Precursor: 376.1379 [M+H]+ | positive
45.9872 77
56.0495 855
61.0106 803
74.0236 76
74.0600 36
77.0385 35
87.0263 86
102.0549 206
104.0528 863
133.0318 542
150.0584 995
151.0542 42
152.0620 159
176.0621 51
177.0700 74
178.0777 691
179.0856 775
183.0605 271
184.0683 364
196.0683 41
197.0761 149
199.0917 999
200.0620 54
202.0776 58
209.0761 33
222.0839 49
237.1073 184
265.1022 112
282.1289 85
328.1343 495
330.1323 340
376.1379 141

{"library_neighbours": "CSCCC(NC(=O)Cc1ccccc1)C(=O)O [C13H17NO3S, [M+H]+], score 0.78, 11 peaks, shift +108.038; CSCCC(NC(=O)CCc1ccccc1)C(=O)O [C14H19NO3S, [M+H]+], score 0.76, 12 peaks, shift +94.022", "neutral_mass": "375.1304", "formula": "C20H22FNO3S", "fragments": "199.0917 C14H12F+; 150.0584 C5H12NO2S+; 104.0528 C4H10NS+; 61.0106 C2H5S+; 56.0495 C3H6N+", "smiles": "CSCCC(NC(=O)C(C)c1ccc(-c2ccccc2)c(F)c1)C(=O)O", "name": "Flurbiprofen L-methionine", "instrument": "Orbitrap ID-X, MSn scans merged into one pseudo-MS2", "collision_energy": "merged NCE 15/20/40/60"}
